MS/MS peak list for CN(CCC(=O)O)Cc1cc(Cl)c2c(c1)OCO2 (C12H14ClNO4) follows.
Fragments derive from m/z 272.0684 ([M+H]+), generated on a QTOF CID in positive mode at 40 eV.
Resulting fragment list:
Small peaks [below 5%]: 113.016 [C6H6Cl+]
Mid-size peaks [5-30%]: 77.040 [C6H5+],111.000 [C6H4Cl+],138.995 [C7H4ClO+]
Big peaks [above 30% of base peak]: 169.006 [C8H6ClO2+]
